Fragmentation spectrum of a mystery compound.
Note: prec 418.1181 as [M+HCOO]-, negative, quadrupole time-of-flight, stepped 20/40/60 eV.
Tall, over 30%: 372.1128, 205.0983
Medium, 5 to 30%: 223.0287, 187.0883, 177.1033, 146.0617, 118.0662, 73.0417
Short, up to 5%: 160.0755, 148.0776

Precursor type [M+HCOO]-; M(neutral) = 418.1181 - 44.9982 = 373.1199 Da.
Accurate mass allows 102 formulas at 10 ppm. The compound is C19H20ClN3O3 (+1.5 ppm, 11 rings plus double bonds).
Which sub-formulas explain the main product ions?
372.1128 C19H19ClN3O3-, loss of formic acid from the adduct (CH2O2)
223.0287 C10H8ClN2O2-, loss of C10H13NO3
205.0983 C11H13N2O2-, loss of C9H8ClNO3
187.0883 C11H11N2O-, loss of C9H10ClNO4
177.1033 C10H13N2O-, loss of C10H8ClNO4
146.0617 C9H8NO-, loss of C11H13ClN2O4
118.0662 C8H8N-, loss of C12H13ClN2O5
Interpreted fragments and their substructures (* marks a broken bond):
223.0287 *C(=O)CNC(=O)NCc1ccc(Cl)cc1
205.0983 *NCC(=O)NC1c2ccccc2CC1O
187.0883 *NCC(=O)NC1c2ccccc2CC1*
146.0617 *NC1c2ccccc2CC1O
With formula C19H20ClN3O3, the structure that explains the spectrum is O=C(CNC(=O)NCc1ccc(Cl)cc1)NC1c2ccccc2CC1O.
